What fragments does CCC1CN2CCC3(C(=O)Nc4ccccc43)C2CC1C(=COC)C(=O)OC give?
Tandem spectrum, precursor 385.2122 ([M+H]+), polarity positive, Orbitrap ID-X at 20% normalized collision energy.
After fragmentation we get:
160.075:3 <C10H10NO+>
226.144:3 <C12H20NO3+>
353.186:8 <C21H25N2O3+>
385.213:100 <C22H29N2O4+>
